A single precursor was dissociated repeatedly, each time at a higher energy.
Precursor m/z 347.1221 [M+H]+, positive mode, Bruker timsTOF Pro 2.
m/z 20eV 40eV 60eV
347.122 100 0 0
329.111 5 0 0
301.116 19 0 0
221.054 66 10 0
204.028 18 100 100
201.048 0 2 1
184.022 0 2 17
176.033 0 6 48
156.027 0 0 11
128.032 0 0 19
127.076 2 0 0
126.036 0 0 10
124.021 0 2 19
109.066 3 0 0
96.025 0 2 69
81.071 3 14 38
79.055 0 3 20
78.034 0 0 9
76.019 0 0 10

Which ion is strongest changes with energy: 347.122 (C15H18F3N2O4+) at the low end, 204.028 (C8H5F3NO2+) at the high end.
{"fragments": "301.116 C14H16F3N2O2+, 221.054 C8H8F3N2O2+, 204.028 C8H5F3NO2+, 176.033 C7H5F3NO+, 81.071 C6H9+", "formula": "C15H17F3N2O4", "smiles": "O=C(NC1CCC(C(=O)O)CC1)c1cccnc1OCC(F)(F)F"}
